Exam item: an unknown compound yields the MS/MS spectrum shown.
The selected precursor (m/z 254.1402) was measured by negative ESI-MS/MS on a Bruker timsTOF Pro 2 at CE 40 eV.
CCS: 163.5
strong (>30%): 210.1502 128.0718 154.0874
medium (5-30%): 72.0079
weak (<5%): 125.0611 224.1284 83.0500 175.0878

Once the [M-H]- adduct is accounted for, M = 254.1402 + 1.0073 = 255.1475 Da.
10 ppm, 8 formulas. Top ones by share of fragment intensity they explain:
C13H21NO4 +1.6 ppm, 97%
C8H22ClN5O2 +5.0 ppm, 41%
C7H22N5O3P +5.7 ppm, 99%
C11H18FN5O -8.1 ppm, 4%
Candidate C13H21NO4 preferred (+1.6 ppm, RDBE 4); candidates such as C7H22N5O3P achieve the same coverage only with more heteroatom kinds.
Fragment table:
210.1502 C12H20NO2-, loss of carbon dioxide (CO2)
154.0874 C8H12NO2-, loss of C5H8O2
128.0718 C6H10NO2-, loss of C7H10O2
125.0611 C7H9O2-, loss of C6H11NO2
72.0079 C2H2NO2-, loss of C11H18O2
In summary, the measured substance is CC1CCOC1C(=O)N1CC(C)C(C)(C(=O)O)C1, of composition C13H21NO4.
